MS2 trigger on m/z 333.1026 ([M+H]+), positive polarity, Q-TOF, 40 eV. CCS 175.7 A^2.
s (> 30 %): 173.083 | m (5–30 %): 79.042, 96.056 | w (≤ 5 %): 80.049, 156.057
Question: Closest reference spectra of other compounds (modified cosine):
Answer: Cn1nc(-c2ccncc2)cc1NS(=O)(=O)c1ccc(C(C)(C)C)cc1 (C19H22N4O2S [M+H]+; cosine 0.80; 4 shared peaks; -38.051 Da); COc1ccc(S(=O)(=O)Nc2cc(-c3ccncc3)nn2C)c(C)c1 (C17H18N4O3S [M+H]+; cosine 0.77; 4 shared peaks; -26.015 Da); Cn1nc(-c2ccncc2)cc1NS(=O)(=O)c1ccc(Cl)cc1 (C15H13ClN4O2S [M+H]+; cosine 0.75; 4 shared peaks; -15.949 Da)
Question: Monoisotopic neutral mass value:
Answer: 332.0943
Question: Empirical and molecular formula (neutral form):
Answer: C15H16N4O3S
Question: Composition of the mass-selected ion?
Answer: C15H17N4O3S+
Question: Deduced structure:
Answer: c1(Cn2nccc2NS(=O)(=O)c2cc(C)oc2C)cccnc1
Question: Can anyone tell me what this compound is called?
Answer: 2,5-dimethyl-N-{1-[(pyridin-3-yl)methyl]-1H-pyrazol-5-yl}furan-3-sulfonamide
